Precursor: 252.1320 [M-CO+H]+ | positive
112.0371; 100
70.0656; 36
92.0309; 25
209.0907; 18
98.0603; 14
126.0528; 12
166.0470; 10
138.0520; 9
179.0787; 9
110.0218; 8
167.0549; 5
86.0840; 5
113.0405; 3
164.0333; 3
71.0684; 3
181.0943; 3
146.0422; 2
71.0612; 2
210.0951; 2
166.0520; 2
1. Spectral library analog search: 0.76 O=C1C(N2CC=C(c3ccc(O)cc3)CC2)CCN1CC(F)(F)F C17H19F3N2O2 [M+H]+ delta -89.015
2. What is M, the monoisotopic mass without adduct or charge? 279.1195
3. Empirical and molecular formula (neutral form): C11H16F3N3O2
4. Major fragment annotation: 209.0907 C8H12F3N2O+; 166.0470 C6H7F3NO+; 138.0520 C5H7F3N+; 126.0528 C4H7F3N+; 112.0371 C3H5F3N+; 98.0603 C5H8NO+; 92.0309 C3H4F2N+; 70.0656 C4H8N+
5. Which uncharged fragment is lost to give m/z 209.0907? C2H5N
6. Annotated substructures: lactam; tertiary amine; piperazine; trifluoromethyl
7. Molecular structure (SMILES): C(F)(F)(F)CN1CCC(N2CCNC(=O)C2C)C1=O
8. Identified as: 3-methyl-4-[2-oxo-1-(2,2,2-trifluoroethyl)pyrrolidin-3-yl]piperazin-2-one
9. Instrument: Bruker timsTOF Pro 2
10. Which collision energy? 40 eV
11. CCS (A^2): 148.6
